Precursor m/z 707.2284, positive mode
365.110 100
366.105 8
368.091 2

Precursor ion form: [2M+Na]+. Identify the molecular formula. C16H17F3N2O3. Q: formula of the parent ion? C32H34F6N4NaO6+. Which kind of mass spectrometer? Bruker timsTOF Pro 2. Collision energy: 60 eV. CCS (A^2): 247.1.
